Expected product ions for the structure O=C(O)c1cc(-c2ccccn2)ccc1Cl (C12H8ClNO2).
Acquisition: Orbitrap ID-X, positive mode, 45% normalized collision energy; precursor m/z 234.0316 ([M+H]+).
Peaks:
s, over 30%: 78.0338 [C5H4N+] 96.0443 154.0651 [C11H8N+] 188.0262 [C11H7ClN+] 190.0418 [C11H9ClN+] 216.0211 [C12H7ClNO+] 234.0316 [C12H9ClNO2+]
m, 5 to 30%: 138.9945 [C7H4ClO+] 145.0648 153.0574 [C11H7N+] 155.0731 [C11H9N+]
w, up to 5%: 51.0229 127.0543 170.0601 [C11H8NO+]
